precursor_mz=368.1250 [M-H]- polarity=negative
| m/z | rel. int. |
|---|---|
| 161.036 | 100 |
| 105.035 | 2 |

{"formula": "C19H19N3O5", "fragments": "161.036 C8H5N2O2-", "smiles": "O(C)c1ccc(OC)cc1NC(=O)CCn1[nH]c(=O)c2ccccc2c1=O", "instrument": "Bruker timsTOF Pro 2", "collision_energy": "stepped 20/40/60 eV", "ccs": "187.0"}
